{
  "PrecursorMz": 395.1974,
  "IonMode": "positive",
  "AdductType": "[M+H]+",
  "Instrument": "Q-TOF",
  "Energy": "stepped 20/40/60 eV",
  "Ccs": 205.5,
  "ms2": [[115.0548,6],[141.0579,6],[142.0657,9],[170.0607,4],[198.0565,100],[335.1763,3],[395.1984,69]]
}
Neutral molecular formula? C23H26N2O4
Molecular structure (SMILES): COC(=O)C1CCC2CN(C(=O)c3ccc(Oc4cccnc4)cc3)CCC2C1
Can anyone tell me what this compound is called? methyl 2-[4-(pyridin-3-yloxy)benzoyl]-decahydroisoquinoline-6-carboxylate
